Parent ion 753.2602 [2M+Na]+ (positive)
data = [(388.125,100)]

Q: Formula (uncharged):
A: C18H18F3N3O2
Q: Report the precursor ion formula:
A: C36H36F6N6NaO4+
Q: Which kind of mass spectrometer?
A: Bruker timsTOF Pro 2
Q: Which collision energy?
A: 20 eV
Q: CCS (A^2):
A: 257.8
